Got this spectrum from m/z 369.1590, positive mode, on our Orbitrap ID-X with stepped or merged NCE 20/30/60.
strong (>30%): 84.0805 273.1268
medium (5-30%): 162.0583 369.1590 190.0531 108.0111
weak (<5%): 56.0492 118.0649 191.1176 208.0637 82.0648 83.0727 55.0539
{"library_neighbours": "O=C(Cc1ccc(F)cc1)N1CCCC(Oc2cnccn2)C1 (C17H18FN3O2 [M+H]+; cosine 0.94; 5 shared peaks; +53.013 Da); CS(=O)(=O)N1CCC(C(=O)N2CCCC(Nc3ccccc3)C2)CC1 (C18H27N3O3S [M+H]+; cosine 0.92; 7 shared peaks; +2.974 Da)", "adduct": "[M+H]+", "candidate_formulas": "C16H24N4O4S (-0.3 ppm), C21H24ClF3 (-0.4 ppm), C14H26FN2O6P (+1.3 ppm), C11H25ClN8O2S (+2.0 ppm); 42 CHNOPSFCl formulas within 5 ppm", "formula": "C16H24N4O4S", "diagnostic_ions": "84.0805 = tetrahydropyridinium (piperidine type)", "smiles": "CS(=O)(=O)N1CCC(C(=O)N2CCCC(Oc3cnccn3)C2)CC1"}
